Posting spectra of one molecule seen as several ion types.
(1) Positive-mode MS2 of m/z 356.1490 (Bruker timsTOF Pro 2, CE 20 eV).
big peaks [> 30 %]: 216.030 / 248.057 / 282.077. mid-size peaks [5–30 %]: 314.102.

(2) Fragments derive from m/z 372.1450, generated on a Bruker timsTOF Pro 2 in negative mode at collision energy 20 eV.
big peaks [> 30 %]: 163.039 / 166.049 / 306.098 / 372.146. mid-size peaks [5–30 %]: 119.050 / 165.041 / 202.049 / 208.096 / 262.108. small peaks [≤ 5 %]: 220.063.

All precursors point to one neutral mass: 373.1523 from 356.1490 as [M+H-H2O]+, 373.1523 from 372.1450 as [M-H]-.
1. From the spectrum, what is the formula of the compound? C20H23NO6
2. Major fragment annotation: from the [M-H]- precursor, 306.098 C15H16NO6-; 208.096 C11H14NO3-; 166.049 C8H8NO3-; 163.039 C9H7O3-; 119.050 C8H7O-
3. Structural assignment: COC(=O)c1ccc(OC(C)C)c(NC(=O)C2C3C=CC(C3)C2C(=O)O)c1
4. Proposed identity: 3-{[5-(methoxycarbonyl)-2-(propan-2-yloxy)phenyl]carbamoyl}bicyclo[2.2.1]hept-5-ene-2-carboxylic acid
